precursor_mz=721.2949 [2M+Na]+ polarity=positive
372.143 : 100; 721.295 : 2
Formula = C18H23NO6
Precursor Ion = C36H46N2NaO12+
Fragments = 372.143 C18H23NNaO6+
Instrument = Bruker timsTOF Pro 2
Collision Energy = 20 eV
Ccs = 261.9
